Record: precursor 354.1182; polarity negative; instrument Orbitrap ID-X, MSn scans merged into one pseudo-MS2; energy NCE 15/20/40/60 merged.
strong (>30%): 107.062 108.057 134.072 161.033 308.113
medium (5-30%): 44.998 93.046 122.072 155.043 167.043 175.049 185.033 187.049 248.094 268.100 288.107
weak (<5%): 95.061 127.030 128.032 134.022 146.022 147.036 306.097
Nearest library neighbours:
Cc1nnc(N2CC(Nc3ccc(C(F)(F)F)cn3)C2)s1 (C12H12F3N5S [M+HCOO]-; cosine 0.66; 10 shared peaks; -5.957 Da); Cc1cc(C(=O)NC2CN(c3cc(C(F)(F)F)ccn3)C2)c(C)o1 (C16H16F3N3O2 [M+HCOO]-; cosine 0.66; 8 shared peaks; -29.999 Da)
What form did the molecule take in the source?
[M+HCOO]-
Possible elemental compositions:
C14H14F3N5 (-0.4 ppm), C19H19NOS (+4.1 ppm), C11H20F5NOS (+4.6 ppm), C11H15N7O4 (+4.7 ppm); 14 CHNOPSFCl formulas within 5 ppm
State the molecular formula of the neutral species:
C14H14F3N5
Interpreted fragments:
308.113 C14H13F3N5-; 134.072 C7H8N3-; 108.057 C5H6N3-
Detected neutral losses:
CH2O2 (formic acid from the adduct) to 308.113
Report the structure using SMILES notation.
N1(c2cc(C(F)(F)F)ccn2)CC(Nc2cc(C)ncn2)C1
